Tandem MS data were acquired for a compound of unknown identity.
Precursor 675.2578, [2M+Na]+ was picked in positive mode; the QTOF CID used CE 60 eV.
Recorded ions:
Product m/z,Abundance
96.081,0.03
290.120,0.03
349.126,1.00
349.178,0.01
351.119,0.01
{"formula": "C15H17F3N4O", "smiles": "Cn1cnnc1CNC(=O)C(C)(C)c1cccc(C(F)(F)F)c1"}
